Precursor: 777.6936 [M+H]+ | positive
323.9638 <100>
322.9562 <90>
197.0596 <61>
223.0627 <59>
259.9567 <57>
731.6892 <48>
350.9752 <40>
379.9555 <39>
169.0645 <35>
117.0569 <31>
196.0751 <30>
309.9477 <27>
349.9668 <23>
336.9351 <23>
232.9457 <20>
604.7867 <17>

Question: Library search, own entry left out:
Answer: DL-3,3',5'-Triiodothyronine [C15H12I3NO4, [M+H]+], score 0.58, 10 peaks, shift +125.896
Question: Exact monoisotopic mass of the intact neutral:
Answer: 776.6867
Question: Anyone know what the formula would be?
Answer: C15H11I4NO4
Question: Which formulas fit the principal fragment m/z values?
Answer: 731.6892 C14H10I4NO2+, 604.7867 C14H10I3NO2+, 259.9567 C8H7INO+
Question: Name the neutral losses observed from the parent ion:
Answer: CH2O2 (formic acid (or H2O + CO)) to 731.6892
Question: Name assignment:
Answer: D-Thyroxine
Question: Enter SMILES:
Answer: c1(I)cc(CC(N)C(=O)O)cc(I)c1Oc1cc(I)c(O)c(I)c1
Question: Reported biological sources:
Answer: Homo sapiens
Question: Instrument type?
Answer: Orbitrap ID-X, MSn scans merged into one pseudo-MS2
Question: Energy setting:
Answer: stepped or merged NCE 20/30/40/60
